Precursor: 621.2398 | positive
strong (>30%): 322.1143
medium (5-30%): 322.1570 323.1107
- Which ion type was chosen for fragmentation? [2M+Na]+
- Formula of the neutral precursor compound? C14H16F3N3O
- Which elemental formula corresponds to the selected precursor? C28H32F6N6NaO2+
- For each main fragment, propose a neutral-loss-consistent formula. 322.1143 C14H16F3N3NaO+
- Instrument: Bruker timsTOF Pro 2
- Which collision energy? 20 eV
- Collision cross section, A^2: 232.2
